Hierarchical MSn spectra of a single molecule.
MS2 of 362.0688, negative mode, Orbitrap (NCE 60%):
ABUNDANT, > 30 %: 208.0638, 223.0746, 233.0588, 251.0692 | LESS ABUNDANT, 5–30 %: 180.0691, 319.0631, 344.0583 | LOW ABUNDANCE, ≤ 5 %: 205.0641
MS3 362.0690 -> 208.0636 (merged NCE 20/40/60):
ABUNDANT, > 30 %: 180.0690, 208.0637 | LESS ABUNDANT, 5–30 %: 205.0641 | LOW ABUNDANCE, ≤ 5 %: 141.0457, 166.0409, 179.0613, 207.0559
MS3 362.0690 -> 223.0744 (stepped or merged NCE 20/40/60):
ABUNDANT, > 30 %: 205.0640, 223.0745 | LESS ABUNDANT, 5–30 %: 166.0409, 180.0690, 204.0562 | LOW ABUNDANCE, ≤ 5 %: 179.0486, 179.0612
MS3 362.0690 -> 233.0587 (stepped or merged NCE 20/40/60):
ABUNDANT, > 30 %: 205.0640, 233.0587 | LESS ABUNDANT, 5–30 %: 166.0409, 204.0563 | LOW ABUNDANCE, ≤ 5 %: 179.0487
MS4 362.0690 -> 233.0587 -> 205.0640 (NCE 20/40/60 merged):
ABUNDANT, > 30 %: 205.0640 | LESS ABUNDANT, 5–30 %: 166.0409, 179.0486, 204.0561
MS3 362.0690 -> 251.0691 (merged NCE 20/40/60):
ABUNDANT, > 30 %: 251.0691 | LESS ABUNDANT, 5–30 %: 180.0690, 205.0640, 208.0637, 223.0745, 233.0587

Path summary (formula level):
C20H13ClN3O2- -(C7H4ClO)-> C13H9N3O-
C20H13ClN3O2- -(C6H6ClO)-> C14H7N3O- -(CO)-> C13H7N3-
C20H13ClN3O2- -(C6H4Cl)-> C14H9N3O2-
Question: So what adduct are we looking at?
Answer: [M-H]-
Question: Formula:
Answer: C20H14ClN3O2
Question: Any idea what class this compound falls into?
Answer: Organoheterocyclic compounds > Benzimidazoles > Phenylbenzimidazoles
Question: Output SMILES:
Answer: NC(=O)c1ccc2nc(-c3ccc(Oc4ccc(Cl)cc4)cc3)[nH]c2c1
